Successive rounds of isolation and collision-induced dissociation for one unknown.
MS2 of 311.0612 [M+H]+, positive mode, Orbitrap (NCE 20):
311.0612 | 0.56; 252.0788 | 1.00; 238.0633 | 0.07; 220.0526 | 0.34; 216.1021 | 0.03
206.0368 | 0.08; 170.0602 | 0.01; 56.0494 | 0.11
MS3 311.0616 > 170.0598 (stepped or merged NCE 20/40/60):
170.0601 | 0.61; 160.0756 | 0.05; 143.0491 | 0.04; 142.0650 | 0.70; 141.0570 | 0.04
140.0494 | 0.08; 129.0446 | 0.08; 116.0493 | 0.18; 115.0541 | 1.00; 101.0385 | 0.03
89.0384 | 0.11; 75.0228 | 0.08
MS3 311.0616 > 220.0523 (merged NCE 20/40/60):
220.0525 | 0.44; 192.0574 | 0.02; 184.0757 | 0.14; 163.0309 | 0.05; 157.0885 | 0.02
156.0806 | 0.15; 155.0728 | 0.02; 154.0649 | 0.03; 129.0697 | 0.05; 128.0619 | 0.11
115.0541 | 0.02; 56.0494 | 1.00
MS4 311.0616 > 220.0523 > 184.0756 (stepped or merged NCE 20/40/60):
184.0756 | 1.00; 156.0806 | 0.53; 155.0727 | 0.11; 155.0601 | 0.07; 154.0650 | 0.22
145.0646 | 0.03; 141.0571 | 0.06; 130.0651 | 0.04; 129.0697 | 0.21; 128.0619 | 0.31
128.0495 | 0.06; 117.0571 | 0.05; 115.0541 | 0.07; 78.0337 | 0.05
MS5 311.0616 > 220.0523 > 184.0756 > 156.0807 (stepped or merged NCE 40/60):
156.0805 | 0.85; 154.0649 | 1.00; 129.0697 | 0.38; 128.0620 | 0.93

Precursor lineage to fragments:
C14H16ClN2O2S+ -(C3H8ClNOS)-> C11H8NO+
C14H16ClN2O2S+ -(C2H5NOS)-> C12H11ClNO+ -(ClH)-> C12H10NO+ -(CO)-> C11H10N+
Q: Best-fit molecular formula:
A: C14H15ClN2O2S
Q: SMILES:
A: COC(=O)C1=C(C)N(C)C(=S)NC1c1ccccc1Cl
Q: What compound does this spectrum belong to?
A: methyl 4-(2-chlorophenyl)-1,6-dimethyl-2-thioxo-1,2,3,4-tetrahydro-5-pyrimidinecarboxylate
